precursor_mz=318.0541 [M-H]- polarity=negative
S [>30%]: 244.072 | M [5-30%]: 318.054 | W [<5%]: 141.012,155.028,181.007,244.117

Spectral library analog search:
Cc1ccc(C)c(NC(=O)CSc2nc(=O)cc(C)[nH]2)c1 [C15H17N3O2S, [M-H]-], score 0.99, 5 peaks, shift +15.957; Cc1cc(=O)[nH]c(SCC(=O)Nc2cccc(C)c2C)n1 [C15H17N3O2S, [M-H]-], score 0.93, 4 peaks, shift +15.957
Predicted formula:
C14H13N3O4S
Predicted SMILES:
O1COc2ccc(NC(=O)CSc3nc(=O)cc(C)[nH]3)cc21
Instrument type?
Orbitrap ID-X
Collision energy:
NCE 20%
